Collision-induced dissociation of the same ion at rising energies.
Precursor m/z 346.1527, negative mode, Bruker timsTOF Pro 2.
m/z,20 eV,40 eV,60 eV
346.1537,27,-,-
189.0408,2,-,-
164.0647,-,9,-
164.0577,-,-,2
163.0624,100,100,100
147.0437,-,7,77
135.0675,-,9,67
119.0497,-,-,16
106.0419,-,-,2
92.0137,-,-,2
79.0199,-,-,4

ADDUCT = [M-H]-
FRAGMENTS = 163.0624 C7H7N4O-; 147.0437 C9H7O2-; 135.0675 C6H7N4-; 119.0497 C8H7O-
FORMULA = C16H21N5O4
SMILES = O=C(NCc1nc(-c2ccco2)n[nH]1)NC1CC(O)C12CCOCC2
